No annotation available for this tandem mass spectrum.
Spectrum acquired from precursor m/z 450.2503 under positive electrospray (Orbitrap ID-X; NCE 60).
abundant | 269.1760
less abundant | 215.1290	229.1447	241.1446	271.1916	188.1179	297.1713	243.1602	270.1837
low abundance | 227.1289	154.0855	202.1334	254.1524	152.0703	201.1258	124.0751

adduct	[M+H]+
formula	C25H31N5O3
smiles	c1(NC(=O)C2CCCN(c3cnc4nc(CC)c(CC)nc4c3)C2)ccc(OC)cc1OC
name	1-{2,3-DIETHYLPYRIDO[2,3-B]PYRAZIN-7-YL}-N-(2,4-DIMETHOXYPHENYL)PIPERIDINE-3-CARBOXAMIDE
